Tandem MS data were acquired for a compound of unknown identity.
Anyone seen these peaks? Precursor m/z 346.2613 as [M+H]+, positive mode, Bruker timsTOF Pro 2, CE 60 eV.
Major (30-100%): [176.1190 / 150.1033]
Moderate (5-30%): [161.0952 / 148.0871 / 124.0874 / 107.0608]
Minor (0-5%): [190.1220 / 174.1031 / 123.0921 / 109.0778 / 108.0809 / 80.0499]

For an [M+H]+ ion, the uncharged species has mass 346.2613 - 1.0073 = 345.2540 Da.
Entry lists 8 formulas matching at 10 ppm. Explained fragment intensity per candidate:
C16H32FN5O2 +0.1 ppm, 9%
C17H36N3O2P -1.4 ppm, 9%
C19H31N5O +3.4 ppm, 99%
C16H35N5OS -6.4 ppm, 7%
Chosen: C19H31N5O. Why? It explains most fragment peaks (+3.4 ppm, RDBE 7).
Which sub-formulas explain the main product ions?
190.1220 C12H16NO+, loss of C7H16N4
176.1190 C10H14N3+, loss of C9H18N2O
150.1033 C8H12N3+, loss of C11H20N2O
148.0871 C8H10N3+, loss of C11H22N2O
124.0874 C6H10N3+, loss of C13H22N2O
107.0608 C6H7N2+, loss of C13H25N3O
80.0499 C5H6N+, loss of C14H26N4O
ID: Cc1cnc(N2CCN(C(C)C(=O)N3CCCCCC3)CC2)nc1C  FORMULA: C19H31N5O
